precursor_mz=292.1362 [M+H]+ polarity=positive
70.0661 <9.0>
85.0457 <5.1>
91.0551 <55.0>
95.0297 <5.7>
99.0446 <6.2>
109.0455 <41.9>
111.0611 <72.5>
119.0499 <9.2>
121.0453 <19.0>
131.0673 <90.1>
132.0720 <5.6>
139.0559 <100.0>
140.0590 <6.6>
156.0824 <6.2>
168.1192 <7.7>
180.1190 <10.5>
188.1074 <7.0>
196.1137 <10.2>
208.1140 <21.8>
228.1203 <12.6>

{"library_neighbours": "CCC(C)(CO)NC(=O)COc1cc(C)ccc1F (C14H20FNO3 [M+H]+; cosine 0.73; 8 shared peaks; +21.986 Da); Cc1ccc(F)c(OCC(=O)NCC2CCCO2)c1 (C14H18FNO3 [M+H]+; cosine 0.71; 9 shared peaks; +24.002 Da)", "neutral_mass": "291.1282", "candidate_formulas": "C16H21NO2S (-1.3 ppm), C13H19F2NO4 (+2.4 ppm), C16H18FNO3 (+6.4 ppm), C10H19FN5O2P (+9.9 ppm); 20 CHNOPSFCl formulas within 10 ppm", "formula": "C13H19F2NO4", "fragments": "208.1140 C9H16F2NO2+, 139.0559 C8H8FO+, 131.0673 C7H9F2+, 121.0453 C8H6F+, 109.0455 C4H7F2O+", "groups": "lactone, amide, alcohol", "smiles": "CC1(NC(=O)C(F)(F)C2(O)CCCCC2)CCOC1=O", "instrument": "Bruker timsTOF Pro 2", "collision_energy": "40 eV", "ccs": "161.9"}
